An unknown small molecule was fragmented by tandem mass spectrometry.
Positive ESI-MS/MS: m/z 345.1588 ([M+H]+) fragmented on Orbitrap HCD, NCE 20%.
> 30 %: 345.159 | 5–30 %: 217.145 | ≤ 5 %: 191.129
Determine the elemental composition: C17H21ClN6
SMILES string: Clc1cnccc1N1CCN(c2cc(N3CCCC3)ncn2)CC1
What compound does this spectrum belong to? 4-[4-(3-CHLOROPYRIDIN-4-YL)PIPERAZIN-1-YL]-6-(PYRROLIDIN-1-YL)PYRIMIDINE
